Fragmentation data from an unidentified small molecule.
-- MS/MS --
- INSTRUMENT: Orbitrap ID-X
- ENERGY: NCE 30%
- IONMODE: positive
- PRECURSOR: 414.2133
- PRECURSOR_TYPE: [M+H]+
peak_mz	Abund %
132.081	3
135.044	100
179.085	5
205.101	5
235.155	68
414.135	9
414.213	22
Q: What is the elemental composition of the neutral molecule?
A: C21H27N5O4
Q: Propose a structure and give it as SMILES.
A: Cn1nc(C2CCN(CC(=O)NCc3ccc4c(c3)OCO4)CC2)n(C2CC2)c1=O
